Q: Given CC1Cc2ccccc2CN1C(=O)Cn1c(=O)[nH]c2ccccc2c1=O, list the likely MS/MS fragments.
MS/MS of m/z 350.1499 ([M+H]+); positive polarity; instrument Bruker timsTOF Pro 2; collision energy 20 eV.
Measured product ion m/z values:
# Large [over 30%]
148.113 [C10H14N+], 175.051 [C9H7N2O2+], 203.046 [C10H7N2O3+]
# Medium [5 to 30%]
350.151 [C20H20N3O3+]
# Small [up to 5%]
146.025 [C8H4NO2+]
